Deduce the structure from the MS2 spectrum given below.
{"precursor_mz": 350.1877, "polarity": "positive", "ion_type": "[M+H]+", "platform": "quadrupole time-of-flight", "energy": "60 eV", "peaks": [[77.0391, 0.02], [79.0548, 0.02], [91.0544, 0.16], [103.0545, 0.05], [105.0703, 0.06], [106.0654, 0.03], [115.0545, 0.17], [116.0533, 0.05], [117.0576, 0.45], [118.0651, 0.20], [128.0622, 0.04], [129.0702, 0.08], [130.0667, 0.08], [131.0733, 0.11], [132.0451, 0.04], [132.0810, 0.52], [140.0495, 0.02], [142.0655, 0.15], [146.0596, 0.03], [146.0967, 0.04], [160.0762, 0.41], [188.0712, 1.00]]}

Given [M+H]+, one obtains M = 350.1877 - 1.0073 = 349.1804 Da.
37 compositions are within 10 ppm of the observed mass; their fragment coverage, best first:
C18H24FN3O3 +0.7 ppm, 98%
C18H27N3O2S -5.7 ppm, 97%
C19H28NO3P -0.7 ppm, 96%
C21H23N3O2 +4.0 ppm, 96%
C20H28ClNO2 -1.2 ppm, 95%
Coverage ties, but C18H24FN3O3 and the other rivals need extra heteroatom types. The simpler C21H23N3O2 is right (+4.0 ppm; RDBE 12).
Going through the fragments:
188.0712 C11H10NO2+, loss of C10H14N2
160.0762 C10H10NO+, loss of C11H14N2O
132.0810 C9H10N+, loss of C12H14N2O2
118.0651 C8H8N+, loss of C13H16N2O2
117.0576 C8H7N+, loss of C13H17N2O2
Parts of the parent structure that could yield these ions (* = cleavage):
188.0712 *C(=O)c1ccc2c(c1)CCC(=O)N2C
160.0762 *c1ccc2c(c1)CCC(=O)N2C
132.0810 *C1NCCc2ccccc21
118.0651 *NCCc1ccccc1*
So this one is 1-methyl-2-oxo-N-[(1,2,3,4-tetrahydroisoquinolin-1-yl)methyl]-1,2,3,4-tetrahydroquinoline-6-carboxamide, C21H23N3O2, with SMILES CN1C(=O)CCc2cc(C(=O)NCC3NCCc4ccccc43)ccc21.
